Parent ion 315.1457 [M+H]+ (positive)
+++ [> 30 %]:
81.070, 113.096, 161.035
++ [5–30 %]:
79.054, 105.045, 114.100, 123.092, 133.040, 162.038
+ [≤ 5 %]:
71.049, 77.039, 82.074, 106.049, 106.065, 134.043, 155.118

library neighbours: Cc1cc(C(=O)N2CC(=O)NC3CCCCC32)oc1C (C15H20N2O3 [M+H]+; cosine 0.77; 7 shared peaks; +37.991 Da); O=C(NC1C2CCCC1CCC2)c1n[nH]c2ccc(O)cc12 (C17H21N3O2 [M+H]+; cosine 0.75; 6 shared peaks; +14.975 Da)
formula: C16H18N4O3
precursor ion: C16H19N4O3+
fragments: 133.040 C7H5N2O+, 113.096 C7H13O+, 81.070 C6H9+
smiles: COC1(c2noc(-c3cccc4[nH]c(=O)[nH]c34)n2)CCCCC1
instrument: Bruker timsTOF Pro 2
collision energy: 40 eV
ccs: 172.4
